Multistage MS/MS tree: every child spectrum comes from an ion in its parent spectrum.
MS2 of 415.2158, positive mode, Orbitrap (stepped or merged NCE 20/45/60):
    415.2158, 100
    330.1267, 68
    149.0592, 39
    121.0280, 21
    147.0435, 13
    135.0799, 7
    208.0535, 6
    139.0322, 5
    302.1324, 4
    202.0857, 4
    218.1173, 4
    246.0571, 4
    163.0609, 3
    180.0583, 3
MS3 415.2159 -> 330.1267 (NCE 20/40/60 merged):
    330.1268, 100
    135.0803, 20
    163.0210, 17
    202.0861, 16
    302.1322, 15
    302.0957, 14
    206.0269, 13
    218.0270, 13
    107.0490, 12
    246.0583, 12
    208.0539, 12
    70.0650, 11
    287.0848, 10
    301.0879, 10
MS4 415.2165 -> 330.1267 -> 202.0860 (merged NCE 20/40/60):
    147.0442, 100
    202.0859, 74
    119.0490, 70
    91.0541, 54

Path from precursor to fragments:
C22H31N4O2S+ -(C5H11N)-> C17H20N3O2S+ -(C5H8N2S)-> C12H12NO2+
Q: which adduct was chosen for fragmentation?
[M+H]+
What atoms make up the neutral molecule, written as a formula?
C22H30N4O2S
Which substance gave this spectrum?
1-(4-ETHOXYBENZOYL)-4-{4-[(PIPERIDIN-1-YL)METHYL]-1,3-THIAZOL-2-YL}PIPERAZINE
Q: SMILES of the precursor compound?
N1(C(=O)c2ccc(OCC)cc2)CCN(c2nc(CN3CCCCC3)cs2)CC1
